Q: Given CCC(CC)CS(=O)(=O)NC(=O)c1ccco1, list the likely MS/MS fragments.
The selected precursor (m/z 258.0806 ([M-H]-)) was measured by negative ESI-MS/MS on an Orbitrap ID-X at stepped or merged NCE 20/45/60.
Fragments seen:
41.9982 9
63.9621 3
110.0243 3
172.9782 4
258.0797 100
